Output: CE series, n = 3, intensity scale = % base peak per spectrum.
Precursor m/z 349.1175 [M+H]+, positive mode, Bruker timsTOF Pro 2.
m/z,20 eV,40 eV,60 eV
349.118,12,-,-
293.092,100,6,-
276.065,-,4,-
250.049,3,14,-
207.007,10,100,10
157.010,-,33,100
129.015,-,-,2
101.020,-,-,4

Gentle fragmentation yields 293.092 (C12H13F4N2O2+) as the main ion, while stronger fragmentation makes 157.010 (C7H3F2O2+) the main ion.
Label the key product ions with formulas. 293.092 C12H13F4N2O2+, 250.049 C10H8F4NO2+, 157.010 C7H3F2O2+. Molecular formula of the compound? C15H16F4N2O3. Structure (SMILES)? CCC(=O)N1CCN(C(=O)c2c(F)cc(OC(F)F)cc2F)CC1.
